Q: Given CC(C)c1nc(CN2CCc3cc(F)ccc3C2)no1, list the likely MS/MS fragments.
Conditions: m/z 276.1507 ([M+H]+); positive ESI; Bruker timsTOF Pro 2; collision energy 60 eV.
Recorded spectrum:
M (5 to 30%): 164.087 [C10H11FN+],162.072 [C10H9FN+],147.066,137.076 [C9H10F+],117.070 [C9H9+],103.054 [C8H7+],77.039 [C6H5+] | S (over 30%): 149.064 [C9H8FN+],148.056 [C9H7FN+],135.061 [C9H8F+],133.045 [C9H6F+],123.061 [C8H8F+],118.040 [C6H4N3+],115.055 [C9H7+],109.045 [C7H6F+],91.054 [C7H7+]
